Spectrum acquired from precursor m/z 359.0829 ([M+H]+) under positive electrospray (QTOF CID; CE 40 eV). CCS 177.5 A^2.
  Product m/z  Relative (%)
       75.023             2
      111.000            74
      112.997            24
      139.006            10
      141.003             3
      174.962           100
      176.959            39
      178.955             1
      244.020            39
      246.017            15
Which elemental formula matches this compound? C15H19ClN2O4S
Assign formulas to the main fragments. 244.020 C10H11ClNO2S+, 174.962 C6H4ClO2S+, 111.000 C6H4Cl+
What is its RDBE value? 7
Which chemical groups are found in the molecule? amide, sulfonamide, benzene ring, morpholine, pyrrolidine, aryl chloride
Proposed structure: O=C(C1CCCN1S(=O)(=O)c1ccc(Cl)cc1)N1CCOCC1
